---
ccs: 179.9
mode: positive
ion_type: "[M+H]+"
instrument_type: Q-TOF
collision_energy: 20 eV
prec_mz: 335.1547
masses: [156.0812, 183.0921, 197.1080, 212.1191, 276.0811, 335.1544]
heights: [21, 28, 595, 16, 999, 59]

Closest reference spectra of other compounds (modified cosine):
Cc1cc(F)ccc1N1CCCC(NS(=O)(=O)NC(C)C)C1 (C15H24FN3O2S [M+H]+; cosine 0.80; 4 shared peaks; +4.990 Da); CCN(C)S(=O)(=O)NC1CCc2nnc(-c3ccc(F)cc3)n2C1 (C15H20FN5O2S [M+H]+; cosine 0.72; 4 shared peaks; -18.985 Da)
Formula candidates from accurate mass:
C13H20F6N2O (-1.7 ppm), C16H22N4O2S (+3.2 ppm), C10H25Cl2FN6O (+7.0 ppm); 52 CHNOPSFCl formulas within 10 ppm
Provide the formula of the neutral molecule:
C16H22N4O2S
Q: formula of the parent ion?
C16H23N4O2S+
Give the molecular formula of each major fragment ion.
276.0811 C13H14N3O2S+, 197.1080 C13H13N2+
Structural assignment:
CCN(C)S(=O)(=O)NCc1nn(-c2ccccc2)c2c1CCC2
